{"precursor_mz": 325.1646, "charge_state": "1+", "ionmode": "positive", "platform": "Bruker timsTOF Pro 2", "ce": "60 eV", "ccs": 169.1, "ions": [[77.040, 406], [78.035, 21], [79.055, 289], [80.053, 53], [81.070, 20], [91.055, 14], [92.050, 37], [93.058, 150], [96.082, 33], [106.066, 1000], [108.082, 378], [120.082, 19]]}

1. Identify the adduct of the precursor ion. [M+H]+
2. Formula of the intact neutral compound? C16H19F3N4
3. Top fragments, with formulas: 108.082 C7H10N+, 106.066 C7H8N+, 77.040 C6H5+
4. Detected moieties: tertiary amine; pyridine; piperidine; pyrazole; trifluoromethyl
5. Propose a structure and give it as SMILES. c1(C(F)(F)F)ccn(C2CCCN(Cc3cncc(C)c3)C2)n1
6. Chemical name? 3-methyl-5-({3-[3-(trifluoromethyl)-1H-pyrazol-1-yl]piperidin-1-yl}methyl)pyridine
